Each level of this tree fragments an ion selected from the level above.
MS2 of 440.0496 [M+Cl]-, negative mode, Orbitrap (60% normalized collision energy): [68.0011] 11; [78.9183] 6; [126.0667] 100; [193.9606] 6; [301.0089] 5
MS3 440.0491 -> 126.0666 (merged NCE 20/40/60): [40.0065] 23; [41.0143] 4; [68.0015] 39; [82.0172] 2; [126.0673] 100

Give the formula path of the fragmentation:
C17H20BrClN5O2- -(C12H12BrClN2O)-> C5H8N3O-
1. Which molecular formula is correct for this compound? C17H20BrN5O2
2. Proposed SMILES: CN(C)Cc1nc(C(C)(C)NC(=O)c2cc3ccc(Br)cc3[nH]2)no1
